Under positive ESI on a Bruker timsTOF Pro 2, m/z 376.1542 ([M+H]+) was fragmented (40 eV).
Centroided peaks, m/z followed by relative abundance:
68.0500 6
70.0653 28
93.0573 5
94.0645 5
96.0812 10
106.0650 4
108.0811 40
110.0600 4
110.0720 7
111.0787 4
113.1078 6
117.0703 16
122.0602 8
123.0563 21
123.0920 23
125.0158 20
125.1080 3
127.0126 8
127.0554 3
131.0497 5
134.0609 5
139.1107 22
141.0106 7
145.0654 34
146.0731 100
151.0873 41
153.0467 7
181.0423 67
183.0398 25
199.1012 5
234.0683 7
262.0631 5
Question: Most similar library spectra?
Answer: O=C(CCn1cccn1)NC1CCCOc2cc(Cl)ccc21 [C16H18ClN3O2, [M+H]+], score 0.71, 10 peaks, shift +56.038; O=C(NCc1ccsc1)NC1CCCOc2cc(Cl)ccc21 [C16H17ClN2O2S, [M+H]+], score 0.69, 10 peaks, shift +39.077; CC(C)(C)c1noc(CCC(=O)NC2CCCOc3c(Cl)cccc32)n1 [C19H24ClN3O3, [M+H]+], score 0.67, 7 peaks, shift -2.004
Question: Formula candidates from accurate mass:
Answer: C18H22ClN5O2 (+1.9 ppm), C11H24F2N5O5P (-3.7 ppm), C13H19F6N5O (-6.5 ppm), C18H27ClFNO2S (+9.1 ppm), C11H27FN5O4PS (-9.6 ppm); 89 CHNOPSFCl formulas within 10 ppm
Question: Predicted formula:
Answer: C18H22ClN5O2
Question: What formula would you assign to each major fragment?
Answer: 181.0423 C10H10ClO+, 145.0654 C10H9O+, 70.0653 C4H8N+
Question: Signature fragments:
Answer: 125.0158 = chlorobenzyl, 70.0653 = pyrrolinium (proline/pyrrolidine immonium)
Question: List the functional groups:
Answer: amide; secondary amine; benzene ring; pyrrolidine; aryl chloride
Question: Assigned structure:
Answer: Cc1c(C(=O)NC2CCCOc3c(Cl)cccc32)nnn1C1CCNC1
